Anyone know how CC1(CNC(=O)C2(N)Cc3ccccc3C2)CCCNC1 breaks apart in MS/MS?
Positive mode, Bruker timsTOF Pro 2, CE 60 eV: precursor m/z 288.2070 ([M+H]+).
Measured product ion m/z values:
STRONG (>30%)	115.0548 [C9H7+], 117.0577 [C8H7N+], 132.0813 [C9H10N+]
MEDIUM (5-30%)	83.0856 [C6H11+], 105.0702 [C8H9+], 112.1128 [C7H14N+], 130.0656 [C9H8N+], 131.0731 [C9H9N+]
